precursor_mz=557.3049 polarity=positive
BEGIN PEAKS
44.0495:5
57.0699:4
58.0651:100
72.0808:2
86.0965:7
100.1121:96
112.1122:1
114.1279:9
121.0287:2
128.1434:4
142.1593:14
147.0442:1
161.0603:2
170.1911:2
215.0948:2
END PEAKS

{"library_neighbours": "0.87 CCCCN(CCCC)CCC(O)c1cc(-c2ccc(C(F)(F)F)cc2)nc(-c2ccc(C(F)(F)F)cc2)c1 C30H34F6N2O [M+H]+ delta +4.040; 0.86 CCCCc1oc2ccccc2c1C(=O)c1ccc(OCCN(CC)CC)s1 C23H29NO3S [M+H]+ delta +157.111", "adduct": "[M+H]+", "formula": "C31H44N2O5S", "fragments": "142.1593 C9H20N+, 128.1434 C8H18N+, 114.1279 C7H16N+, 100.1121 C6H14N+, 86.0965 C5H12N+", "class": "Organic oxygen compounds > Organooxygen compounds > Carbonyl compounds", "name": "Dronedarone", "smiles": "CCCCc1oc2ccc(NS(C)(=O)=O)cc2c1C(=O)c1ccc(OCCCN(CCCC)CCCC)cc1", "instrument": "Orbitrap ID-X", "collision_energy": "60% (normalized)"}
